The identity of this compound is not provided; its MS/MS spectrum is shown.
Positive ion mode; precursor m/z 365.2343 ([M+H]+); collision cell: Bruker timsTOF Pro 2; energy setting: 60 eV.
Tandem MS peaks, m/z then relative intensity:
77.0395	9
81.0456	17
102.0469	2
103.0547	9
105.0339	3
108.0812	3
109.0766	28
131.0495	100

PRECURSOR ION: C22H29N4O+
FORMULA: C22H28N4O
RDBE: 11
SMILES: CCn1ccnc1CN(Cc1cc2ccccc2o1)C1CC12CCNCC2
